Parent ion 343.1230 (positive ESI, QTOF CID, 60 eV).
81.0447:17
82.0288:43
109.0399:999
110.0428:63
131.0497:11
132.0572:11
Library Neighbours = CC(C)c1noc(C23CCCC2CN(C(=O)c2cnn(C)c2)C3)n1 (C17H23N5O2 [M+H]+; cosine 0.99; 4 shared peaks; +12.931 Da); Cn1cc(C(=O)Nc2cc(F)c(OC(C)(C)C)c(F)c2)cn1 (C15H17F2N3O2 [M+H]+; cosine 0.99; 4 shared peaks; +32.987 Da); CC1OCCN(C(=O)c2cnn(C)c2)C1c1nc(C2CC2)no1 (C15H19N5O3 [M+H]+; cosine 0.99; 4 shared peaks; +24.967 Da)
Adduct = [M+H]+
Candidate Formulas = C15H12F2N8 (+1.2 ppm), C17H18N4O2S (+2.0 ppm), C10H20F5N2O3P (+7.5 ppm); 79 CHNOPSFCl formulas within 10 ppm
Formula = C17H18N4O2S
Fragments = 109.0399 C5H5N2O+
Smiles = O(CC)c1ccc(-c2nc(NC(=O)c3cnn(C)c3)sc2C)cc1
